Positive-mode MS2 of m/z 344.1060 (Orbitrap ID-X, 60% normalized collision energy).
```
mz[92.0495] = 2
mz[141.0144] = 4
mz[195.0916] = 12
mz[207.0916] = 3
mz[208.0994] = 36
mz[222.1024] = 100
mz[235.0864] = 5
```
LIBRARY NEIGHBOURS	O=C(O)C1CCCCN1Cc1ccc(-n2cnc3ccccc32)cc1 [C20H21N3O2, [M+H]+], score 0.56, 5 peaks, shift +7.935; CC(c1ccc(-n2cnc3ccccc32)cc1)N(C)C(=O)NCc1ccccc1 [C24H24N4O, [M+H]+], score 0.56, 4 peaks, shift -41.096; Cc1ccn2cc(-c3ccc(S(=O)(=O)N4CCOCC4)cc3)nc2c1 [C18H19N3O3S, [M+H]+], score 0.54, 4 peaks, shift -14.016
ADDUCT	[M+H]+
FORMULA	C17H17N3O3S
FRAGMENTS	235.0864 C15H11N2O+; 222.1024 C14H12N3+; 195.0916 C13H11N2+
SMILES	CS(=O)(=O)CC(=O)NCc1ccc(-n2cnc3ccccc32)cc1
